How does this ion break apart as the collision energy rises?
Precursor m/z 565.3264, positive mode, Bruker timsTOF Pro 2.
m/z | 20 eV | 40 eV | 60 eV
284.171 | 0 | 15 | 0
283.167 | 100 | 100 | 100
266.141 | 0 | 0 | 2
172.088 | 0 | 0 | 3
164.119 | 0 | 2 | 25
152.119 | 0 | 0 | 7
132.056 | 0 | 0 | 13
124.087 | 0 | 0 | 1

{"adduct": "[2M+H]+", "fragments": "283.167 C15H19N6+, 164.119 C9H14N3+, 132.056 C7H6N3+", "formula": "C15H18N6", "smiles": "CCc1nnc2n1CC(CNc1ncccc1C#N)CC2"}
